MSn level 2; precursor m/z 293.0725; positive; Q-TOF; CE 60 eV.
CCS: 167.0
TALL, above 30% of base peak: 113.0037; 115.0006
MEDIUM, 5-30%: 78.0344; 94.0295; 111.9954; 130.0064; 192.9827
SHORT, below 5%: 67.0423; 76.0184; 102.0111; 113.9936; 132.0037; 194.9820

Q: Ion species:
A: [M+H]+
Q: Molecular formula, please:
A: C11H17ClN2O3S
Q: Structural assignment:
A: C(C)C(C)C(CO)NS(=O)(=O)c1cncc(Cl)c1
Q: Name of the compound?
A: 5-chloro-N-(1-hydroxy-3-methylpentan-2-yl)pyridine-3-sulfonamide
